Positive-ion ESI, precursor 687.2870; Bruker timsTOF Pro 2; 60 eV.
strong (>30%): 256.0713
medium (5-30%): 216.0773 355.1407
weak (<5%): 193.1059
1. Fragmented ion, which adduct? [2M+Na]+
2. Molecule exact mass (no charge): 332.1485
3. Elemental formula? C16H20N4O4
4. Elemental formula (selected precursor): C32H40N8NaO8+
5. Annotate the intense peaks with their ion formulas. 256.0713 C13H10N3O3+; 216.0773 C11H10N3O2+
6. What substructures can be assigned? carboxylic acid, amide, pyridine, pyrazole
7. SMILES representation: CCC(C(=O)O)N(C)C(=O)c1cc(C2CC2)nc2c1c(=O)[nH]n2C
